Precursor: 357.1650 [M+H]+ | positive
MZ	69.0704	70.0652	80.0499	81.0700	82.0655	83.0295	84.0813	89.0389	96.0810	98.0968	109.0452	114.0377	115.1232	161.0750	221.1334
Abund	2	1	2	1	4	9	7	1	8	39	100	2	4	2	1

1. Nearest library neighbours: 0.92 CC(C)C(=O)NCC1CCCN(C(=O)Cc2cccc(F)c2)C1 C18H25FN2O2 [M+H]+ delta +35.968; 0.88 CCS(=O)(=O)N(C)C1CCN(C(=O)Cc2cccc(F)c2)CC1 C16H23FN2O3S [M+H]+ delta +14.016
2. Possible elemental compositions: C17H25FN2O3S (+2.1 ppm), C13H24N8S2 (+3.3 ppm), C13H27ClFN4O2P (+9.3 ppm); 69 CHNOPSFCl formulas within 10 ppm
3. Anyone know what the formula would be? C17H25FN2O3S
4. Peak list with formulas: 109.0452 C7H6F+; 98.0968 C6H12N+; 96.0810 C6H10N+; 84.0813 C5H10N+; 82.0655 C5H8N+
5. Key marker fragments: 109.0452 = fluorobenzyl; 84.0813 = tetrahydropyridinium (piperidine type)
6. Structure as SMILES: CC(C)S(=O)(=O)NCC1CCCN(C(=O)Cc2cccc(F)c2)C1
7. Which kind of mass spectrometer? Bruker timsTOF Pro 2
8. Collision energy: 60 eV
9. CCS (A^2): 177.8
